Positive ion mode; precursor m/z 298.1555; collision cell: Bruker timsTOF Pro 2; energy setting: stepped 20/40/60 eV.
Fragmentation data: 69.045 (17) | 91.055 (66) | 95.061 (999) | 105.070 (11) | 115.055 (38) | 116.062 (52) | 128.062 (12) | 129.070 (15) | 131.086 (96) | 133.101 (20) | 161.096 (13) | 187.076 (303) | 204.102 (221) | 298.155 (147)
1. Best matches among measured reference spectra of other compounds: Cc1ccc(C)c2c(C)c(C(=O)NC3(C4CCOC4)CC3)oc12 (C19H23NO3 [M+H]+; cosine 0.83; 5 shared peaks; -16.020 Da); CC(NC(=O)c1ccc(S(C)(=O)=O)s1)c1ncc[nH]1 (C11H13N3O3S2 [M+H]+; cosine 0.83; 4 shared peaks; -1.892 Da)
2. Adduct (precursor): [M+H]+
3. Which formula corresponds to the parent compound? C17H19N3O2
4. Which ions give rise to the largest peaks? 204.102 C12H14NO2+, 187.076 C12H11O2+, 95.061 C5H7N2+
5. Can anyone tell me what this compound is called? N-[(1R)-1-(1H-imidazol-2-yl)ethyl]-3,4,7-trimethyl-1-benzofuran-2-carboxamide
6. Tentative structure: Cc1ccc(C)c2c(C)c(C(=O)NC(C)c3ncc[nH]3)oc12
